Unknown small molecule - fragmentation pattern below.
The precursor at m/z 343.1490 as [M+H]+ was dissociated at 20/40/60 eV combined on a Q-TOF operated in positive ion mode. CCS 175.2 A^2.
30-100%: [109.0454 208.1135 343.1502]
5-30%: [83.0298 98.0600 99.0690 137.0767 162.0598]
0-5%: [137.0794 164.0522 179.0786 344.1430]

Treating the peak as [M+H]+ leaves a neutral of 343.1490 - 1.0073 = 342.1417 Da.
Accurate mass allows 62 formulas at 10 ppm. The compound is C16H23FN2O3S (+1.1 ppm, 6 rings plus double bonds).
Formulas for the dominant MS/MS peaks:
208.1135 C12H15FNO+, loss of C4H9NO2S
162.0598 C6H12NO2S+, loss of C10H12FNO
137.0767 C9H10F+, loss of C7H14N2O3S
109.0454 C7H6F+, loss of C9H18N2O3S; fluorobenzyl
99.0690 C5H9NO+, loss of C11H15FNO2S
98.0600 C5H8NO+, loss of C11H16FNO2S
Identification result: N-[2-(1,1-dioxo-1lambda6-thiomorpholin-4-yl)ethyl]-3-(2-fluorophenyl)-2-methylpropanamide (C16H23FN2O3S) with SMILES CC(Cc1ccccc1F)C(=O)NCCN1CCS(=O)(=O)CC1.
